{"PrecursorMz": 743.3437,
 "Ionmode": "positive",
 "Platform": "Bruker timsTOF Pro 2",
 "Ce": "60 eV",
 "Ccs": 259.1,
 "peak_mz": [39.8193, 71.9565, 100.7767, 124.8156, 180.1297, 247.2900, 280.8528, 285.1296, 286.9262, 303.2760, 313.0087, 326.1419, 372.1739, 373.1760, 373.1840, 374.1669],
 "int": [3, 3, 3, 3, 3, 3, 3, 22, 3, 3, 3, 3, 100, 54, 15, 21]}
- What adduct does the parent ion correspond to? [2M+H]+
- Formula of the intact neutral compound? C20H25N3O2S
- Note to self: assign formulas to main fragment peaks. 372.1739 C20H26N3O2S+
